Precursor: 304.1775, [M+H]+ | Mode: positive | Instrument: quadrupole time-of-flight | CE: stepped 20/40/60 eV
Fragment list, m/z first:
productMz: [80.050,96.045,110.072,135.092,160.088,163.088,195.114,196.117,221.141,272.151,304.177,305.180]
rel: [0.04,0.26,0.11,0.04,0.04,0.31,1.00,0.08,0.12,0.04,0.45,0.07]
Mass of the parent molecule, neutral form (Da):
303.1695
Can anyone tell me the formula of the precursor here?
C15H22N5O2+
Major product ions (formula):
195.114 C10H15N2O2+, 163.088 C9H11N2O+, 96.045 C5H6NO+
Deduce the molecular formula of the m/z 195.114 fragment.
C10H15N2O2+
Seeing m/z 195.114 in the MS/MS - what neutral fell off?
C5H7N3
Neutral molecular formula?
C15H21N5O2
Number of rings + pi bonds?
8
Present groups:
methoxy, tertiary amine, pyrrolidine
What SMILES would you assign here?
COC1CC(c2nc(C3CC3)n[nH]2)N(Cc2cc(C)no2)C1
